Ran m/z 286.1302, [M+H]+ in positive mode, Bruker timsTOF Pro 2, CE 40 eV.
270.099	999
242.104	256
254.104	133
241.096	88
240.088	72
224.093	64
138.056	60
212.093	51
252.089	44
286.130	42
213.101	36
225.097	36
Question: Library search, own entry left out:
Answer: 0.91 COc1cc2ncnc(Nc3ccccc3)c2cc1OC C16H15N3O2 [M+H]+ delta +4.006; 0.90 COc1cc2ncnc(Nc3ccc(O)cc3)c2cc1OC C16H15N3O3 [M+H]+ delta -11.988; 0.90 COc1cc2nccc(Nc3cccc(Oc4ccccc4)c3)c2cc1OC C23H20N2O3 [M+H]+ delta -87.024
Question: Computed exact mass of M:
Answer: 285.1226
Question: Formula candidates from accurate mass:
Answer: C14H15N5O2 (+1.2 ppm), C9H18F3N5S (-2.0 ppm), C11H19ClF3N3 (+3.4 ppm), C9H16ClN9 (+4.2 ppm), C13H19NO6 (+5.9 ppm); 21 CHNOPSFCl formulas within 10 ppm
Question: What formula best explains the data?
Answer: C14H15N5O2
Question: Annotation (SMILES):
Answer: COc1ccc(Nc2ncnc3c2cnn3C)cc1OC
